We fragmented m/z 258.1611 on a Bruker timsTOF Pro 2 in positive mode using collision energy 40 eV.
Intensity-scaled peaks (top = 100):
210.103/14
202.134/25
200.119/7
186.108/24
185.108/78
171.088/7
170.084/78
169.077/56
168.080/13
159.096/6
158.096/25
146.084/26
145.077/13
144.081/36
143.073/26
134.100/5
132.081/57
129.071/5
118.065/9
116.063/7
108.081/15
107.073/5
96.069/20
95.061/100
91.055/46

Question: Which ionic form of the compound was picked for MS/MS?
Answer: [M+H]+
Question: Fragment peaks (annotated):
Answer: 210.103 C13H12N3+, 202.134 C12H16N3+, 185.108 C12H13N2+, 170.084 C11H10N2+, 169.077 C11H9N2+, 96.069 C5H8N2+, 95.061 C5H7N2+, 91.055 C7H7+
Question: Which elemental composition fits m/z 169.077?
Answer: C11H9N2+
Question: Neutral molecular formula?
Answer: C15H19N3O
Question: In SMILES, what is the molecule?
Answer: CCC(=O)Nc1c(C)nn(-c2ccc(C)cc2)c1C
